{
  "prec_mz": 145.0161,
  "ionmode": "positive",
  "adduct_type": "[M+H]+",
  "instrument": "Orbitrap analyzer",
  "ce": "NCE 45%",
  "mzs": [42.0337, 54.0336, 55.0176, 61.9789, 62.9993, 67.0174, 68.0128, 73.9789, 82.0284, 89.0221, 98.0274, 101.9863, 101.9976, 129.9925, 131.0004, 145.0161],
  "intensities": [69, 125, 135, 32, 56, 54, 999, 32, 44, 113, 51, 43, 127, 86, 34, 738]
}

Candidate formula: C5H5ClN2O. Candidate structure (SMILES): COc1cnnc(Cl)c1. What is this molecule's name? 3-CHLORO-5-METHOXYPYRIDAZINE.
